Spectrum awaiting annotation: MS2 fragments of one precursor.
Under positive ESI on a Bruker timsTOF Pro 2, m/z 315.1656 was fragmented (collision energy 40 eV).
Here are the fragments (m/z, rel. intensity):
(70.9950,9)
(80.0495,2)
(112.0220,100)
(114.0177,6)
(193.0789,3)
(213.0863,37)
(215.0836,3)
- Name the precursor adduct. [M+H]+
- Which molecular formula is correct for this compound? C14H23FN4OS
- Canonical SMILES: CNC(=O)CN(C)CC1CC(F)CN1Cc1csc(C)n1
